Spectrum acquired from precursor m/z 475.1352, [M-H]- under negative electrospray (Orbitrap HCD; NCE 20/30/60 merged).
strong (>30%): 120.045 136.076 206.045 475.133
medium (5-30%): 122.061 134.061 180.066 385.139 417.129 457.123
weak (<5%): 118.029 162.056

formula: C22H24N2O10
fragments: 206.045 C10H8NO4-; 136.076 C8H10NO-; 120.045 C7H6NO-
class: Organic acids and derivatives > Carboxylic acids and derivatives > Tetracarboxylic acids and derivatives
smiles: O=C(O)CN(CC(=O)O)c1ccccc1OCCOc1ccccc1N(CC(=O)O)CC(=O)O
name: BAPTA
